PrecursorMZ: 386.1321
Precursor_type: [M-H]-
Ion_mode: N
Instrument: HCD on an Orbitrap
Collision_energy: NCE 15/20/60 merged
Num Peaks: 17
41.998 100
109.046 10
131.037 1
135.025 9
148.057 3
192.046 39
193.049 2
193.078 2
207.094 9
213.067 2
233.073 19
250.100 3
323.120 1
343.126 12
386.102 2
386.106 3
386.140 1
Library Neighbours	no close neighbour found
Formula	C20H19F2N3O3
Smiles	Fc1cccc(CC(=O)NCC(=O)N2CCNC(=O)C2c2ccccc2F)c1
Name	2-(3-fluorophenyl)-N-{2-[2-(2-fluorophenyl)-3-oxopiperazin-1-yl]-2-oxoethyl}acetamide
